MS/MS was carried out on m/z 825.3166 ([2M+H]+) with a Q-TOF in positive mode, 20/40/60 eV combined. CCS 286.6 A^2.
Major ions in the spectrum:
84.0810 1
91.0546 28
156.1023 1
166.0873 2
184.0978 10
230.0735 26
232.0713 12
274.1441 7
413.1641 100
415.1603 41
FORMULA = C23H25ClN2O3
SMILES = C(OC1CCN(C(=O)C2CC(=O)N(c3cccc(Cl)c3)C2)CC1)c1ccccc1
